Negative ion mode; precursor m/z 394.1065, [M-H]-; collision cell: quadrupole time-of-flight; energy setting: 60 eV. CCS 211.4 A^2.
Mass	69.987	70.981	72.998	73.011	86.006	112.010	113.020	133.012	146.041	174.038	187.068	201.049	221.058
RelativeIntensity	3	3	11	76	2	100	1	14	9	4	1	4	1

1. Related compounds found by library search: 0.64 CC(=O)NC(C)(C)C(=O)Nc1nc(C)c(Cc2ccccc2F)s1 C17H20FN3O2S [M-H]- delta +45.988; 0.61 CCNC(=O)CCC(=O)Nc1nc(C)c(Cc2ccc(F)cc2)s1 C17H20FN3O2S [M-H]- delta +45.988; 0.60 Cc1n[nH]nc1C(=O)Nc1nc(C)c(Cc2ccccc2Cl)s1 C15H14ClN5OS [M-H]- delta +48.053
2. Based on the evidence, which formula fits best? C18H22FN3O2S2
3. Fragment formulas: 201.049 C11H9N2S-; 112.010 C4H4N2S-; 73.011 C3H5S-; 72.998 C2H3NS-; 69.987 C3H2S-
4. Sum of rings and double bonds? 9
5. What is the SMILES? Cc1nc(NC(=O)N2CCS(=O)CC(C)C2)sc1Cc1ccccc1F
6. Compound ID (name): N-{5-[(2-fluorophenyl)methyl]-4-methyl-1,3-thiazol-2-yl}-6-methyl-1-oxo-1lambda4,4-thiazepane-4-carboxamide
